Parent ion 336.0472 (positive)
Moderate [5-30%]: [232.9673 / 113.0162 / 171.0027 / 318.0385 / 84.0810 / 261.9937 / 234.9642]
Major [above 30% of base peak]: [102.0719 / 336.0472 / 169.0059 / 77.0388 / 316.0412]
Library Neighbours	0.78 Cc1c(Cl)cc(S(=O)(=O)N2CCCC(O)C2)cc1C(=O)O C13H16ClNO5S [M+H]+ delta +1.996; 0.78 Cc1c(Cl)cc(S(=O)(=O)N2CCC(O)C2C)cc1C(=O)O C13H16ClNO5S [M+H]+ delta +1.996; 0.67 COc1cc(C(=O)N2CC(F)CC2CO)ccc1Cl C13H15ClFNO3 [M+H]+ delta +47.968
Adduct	[M+H]+
Candidate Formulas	C13H15ClFNO4S (+1.5 ppm), C16H12Cl2FN3 (+2.1 ppm), C13H8F2N5O2P (+4.6 ppm), C17H4F3N5 (-5.8 ppm); 95 CHNOPSFCl formulas within 10 ppm
Formula	C13H15ClFNO4S
Neutral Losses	FH (hydrogen fluoride) to 316.0412
Groups	carboxylic acid; sulfonamide; benzene ring; piperidine; aryl chloride
Smiles	Cc1c(Cl)cc(S(=O)(=O)N2CCCC(F)C2)cc1C(=O)O
Instrument	Bruker timsTOF Pro 2
Collision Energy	stepped 20/40/60 eV
Ccs	170.8
